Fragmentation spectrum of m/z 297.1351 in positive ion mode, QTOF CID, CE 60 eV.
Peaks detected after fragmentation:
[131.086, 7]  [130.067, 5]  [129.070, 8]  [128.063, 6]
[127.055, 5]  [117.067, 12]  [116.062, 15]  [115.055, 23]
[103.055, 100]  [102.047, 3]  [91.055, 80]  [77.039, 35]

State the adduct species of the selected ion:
[M+H]+
Neutral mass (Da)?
296.1273
Top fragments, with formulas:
103.055 C8H7+; 91.055 C7H7+; 77.039 C6H5+
Assigned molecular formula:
C16H16N4O2
Elucidated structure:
Cc1nc(Cc2noc(C3(c4ccccc4)CCC3)n2)no1
